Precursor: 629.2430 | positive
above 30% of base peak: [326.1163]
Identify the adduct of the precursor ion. [2M+Na]+
Q: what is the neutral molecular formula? C17H18FNO3
Assigned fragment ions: 326.1163 C17H18FNNaO3+
Double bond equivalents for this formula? 9
Instrument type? Bruker timsTOF Pro 2
Energy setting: 40 eV
CCS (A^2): 244.5
